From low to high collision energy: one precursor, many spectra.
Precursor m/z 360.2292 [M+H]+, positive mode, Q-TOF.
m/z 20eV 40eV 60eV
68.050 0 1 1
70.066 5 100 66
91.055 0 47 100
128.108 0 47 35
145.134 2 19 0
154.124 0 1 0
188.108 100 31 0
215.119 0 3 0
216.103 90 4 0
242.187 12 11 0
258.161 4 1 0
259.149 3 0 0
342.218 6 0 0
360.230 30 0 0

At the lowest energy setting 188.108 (C12H14NO+) is the base peak; at the highest, 91.055 (C7H7+) is.
Major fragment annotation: 242.187 C12H24N3O2+; 216.103 C13H14NO2+; 188.108 C12H14NO+; 145.134 C7H17N2O+; 128.108 C7H14NO+; 91.055 C7H7+; 70.066 C4H8N+. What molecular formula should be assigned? C20H29N3O3. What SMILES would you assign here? C1(C(=O)NCCNC(=O)C(C)(C)C)CCCN1C(=O)Cc1ccccc1.
